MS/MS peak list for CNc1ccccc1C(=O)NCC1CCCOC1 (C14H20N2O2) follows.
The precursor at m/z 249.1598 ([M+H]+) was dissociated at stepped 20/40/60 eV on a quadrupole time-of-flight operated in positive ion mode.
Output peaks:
mass_to_charge = [77.0393,79.0550,91.0550,106.0658,116.0500,134.0611,249.1611];
y = [0.12,0.05,0.09,0.13,0.14,1.00,0.07];
Ion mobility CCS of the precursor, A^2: 157.5
